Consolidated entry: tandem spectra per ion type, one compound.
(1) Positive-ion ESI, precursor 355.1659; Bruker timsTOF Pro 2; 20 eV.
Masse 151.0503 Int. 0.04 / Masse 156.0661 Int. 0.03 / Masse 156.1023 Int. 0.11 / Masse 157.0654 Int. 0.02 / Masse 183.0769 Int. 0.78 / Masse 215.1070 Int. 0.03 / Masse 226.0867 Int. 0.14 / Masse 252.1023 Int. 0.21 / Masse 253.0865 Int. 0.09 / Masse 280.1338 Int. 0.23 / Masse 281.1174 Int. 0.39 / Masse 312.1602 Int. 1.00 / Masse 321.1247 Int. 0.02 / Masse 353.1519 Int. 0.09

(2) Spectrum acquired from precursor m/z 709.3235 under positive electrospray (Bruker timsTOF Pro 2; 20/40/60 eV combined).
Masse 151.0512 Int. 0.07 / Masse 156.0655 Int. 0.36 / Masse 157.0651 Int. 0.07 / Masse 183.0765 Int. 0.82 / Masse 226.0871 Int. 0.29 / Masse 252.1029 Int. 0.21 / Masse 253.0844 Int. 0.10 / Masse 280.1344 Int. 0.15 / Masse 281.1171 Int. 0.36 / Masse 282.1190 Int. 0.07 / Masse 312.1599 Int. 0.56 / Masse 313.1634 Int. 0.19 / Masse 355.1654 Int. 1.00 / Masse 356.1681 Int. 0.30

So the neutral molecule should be 354.1586 from 355.1659 as [M+H]+, 354.1581 from 709.3235 as [2M+H]+.
Question: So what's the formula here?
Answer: C20H22N2O4
Question: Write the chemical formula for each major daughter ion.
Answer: from the [2M+H]+ precursor, 355.1654 C20H23N2O4+; 312.1599 C19H22NO3+; 281.1171 C18H17O3+; 183.0765 C8H11N2O3+; 156.0655 C7H10NO3+
Question: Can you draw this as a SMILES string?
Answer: O=C(OC)C1=C(C)N(C)C(=O)NC1c1c(OCC)ccc2ccccc12
Question: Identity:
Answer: methyl 4-(2-ethoxynaphthalen-1-yl)-1,6-dimethyl-2-oxo-1,2,3,4-tetrahydropyrimidine-5-carboxylate
